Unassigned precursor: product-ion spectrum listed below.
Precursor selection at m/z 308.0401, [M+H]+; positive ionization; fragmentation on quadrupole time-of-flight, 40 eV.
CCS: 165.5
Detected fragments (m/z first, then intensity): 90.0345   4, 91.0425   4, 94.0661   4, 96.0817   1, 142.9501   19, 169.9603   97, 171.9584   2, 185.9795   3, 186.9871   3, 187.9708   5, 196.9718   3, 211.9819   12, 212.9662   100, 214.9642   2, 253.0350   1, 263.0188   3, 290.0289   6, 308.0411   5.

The [M+H]+ assignment implies a neutral mass of 308.0401 - 1.0073 = 307.0328 Da.
The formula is C13H14BrN3O (+2.6 ppm, RDBE 8).
Product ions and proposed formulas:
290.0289 C13H13BrN3+, loss of water (H2O)
212.9662 C7H6BrN2O+, loss of C6H9N
196.9718 C7H6BrN2+, loss of C6H9NO
169.9603 C6H5BrN+, loss of C7H10N2O
94.0661 C6H8N+, loss of C7H7BrN2O
91.0425 C6H5N+, loss of C7H10BrN2O
90.0345 C6H4N+, loss of C7H11BrN2O
It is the C13H14BrN3O compound drawn as Cc1nc(NC(=O)C2(C#N)CCCC2)ccc1Br.
